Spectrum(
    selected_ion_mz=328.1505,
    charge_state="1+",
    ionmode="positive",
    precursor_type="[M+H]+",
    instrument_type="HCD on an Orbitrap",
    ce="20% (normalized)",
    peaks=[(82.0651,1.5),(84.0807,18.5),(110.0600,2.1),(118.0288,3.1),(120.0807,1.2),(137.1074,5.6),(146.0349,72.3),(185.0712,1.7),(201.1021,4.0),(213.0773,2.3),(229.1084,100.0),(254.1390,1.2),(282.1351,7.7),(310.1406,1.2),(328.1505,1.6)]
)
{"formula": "C15H17N7O2", "smiles": "N1(C(=O)c2ccc3n[nH]nc3c2)CCCC(n2cc(CO)nn2)C1"}
